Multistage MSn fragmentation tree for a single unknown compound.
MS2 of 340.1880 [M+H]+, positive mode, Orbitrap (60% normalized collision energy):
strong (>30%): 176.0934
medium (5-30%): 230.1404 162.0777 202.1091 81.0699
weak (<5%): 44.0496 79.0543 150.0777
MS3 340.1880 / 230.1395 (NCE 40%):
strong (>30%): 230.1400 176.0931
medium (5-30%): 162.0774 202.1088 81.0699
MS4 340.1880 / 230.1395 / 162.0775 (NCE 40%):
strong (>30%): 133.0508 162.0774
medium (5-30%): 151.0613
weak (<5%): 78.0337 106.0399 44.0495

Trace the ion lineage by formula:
C17H22N7O+, minus C5H6N2O gives C12H16N5+, minus C5H8 gives C7H8N5+
FORMULA: C17H21N7O
SMILES: Cc1cnc(OCC2CCCN(c3ncnc4c3cnn4C)C2)nc1
